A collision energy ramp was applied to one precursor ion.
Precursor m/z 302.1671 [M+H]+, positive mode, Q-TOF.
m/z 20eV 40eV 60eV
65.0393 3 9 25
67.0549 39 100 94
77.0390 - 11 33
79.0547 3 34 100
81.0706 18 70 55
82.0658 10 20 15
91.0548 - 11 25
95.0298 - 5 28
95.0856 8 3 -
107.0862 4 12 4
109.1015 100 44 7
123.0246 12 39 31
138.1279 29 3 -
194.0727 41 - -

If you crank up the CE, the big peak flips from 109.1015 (C8H13+) to 79.0547 (C6H7+).
{"fragments": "194.0727 C9H9FN3O+, 138.1279 C9H16N+, 109.1015 C8H13+, 95.0298 C6H4F+, 82.0658 C5H8N+, 81.0706 C6H9+, 79.0547 C6H7+, 77.0390 C6H5+", "formula": "C17H20FN3O", "smiles": "CC(NCc1noc(-c2ccccc2F)n1)C1CC1C1CC1"}
